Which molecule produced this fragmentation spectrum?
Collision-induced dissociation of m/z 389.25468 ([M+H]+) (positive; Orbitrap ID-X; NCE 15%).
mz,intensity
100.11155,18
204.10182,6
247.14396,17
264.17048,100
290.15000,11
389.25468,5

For [M+H]+ the neutral molecule weighs 389.25468 - 1.0073 = 388.2474.
Even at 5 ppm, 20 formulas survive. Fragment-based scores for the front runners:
C21H32N4O3 -0.1 ppm, 100%
C12H34FN8O3P -0.4 ppm, 96%
C11H30F2N10O3 +0.9 ppm, 100%
C14H32N10OS -1.9 ppm, 100%
C16H33ClN8O +2.1 ppm, 100%
Coverage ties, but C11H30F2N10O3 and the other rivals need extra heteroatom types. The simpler C21H32N4O3 is right (-0.1 ppm; RDBE 8).
Proposed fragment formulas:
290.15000 C15H20N3O3+, loss of C6H13N
264.17048 C14H22N3O2+, loss of C7H11NO
247.14396 C14H19N2O2+, loss of C7H14N2O
204.10182 C12H14NO2+, loss of C9H19N3O
100.11155 C6H14N+, loss of C15H19N3O3
Compound: CC(C)(C)C(=O)Nc1ccc(C(=O)NCCNC(=O)NC2CCCCC2)cc1; Formula: C21H32N4O3
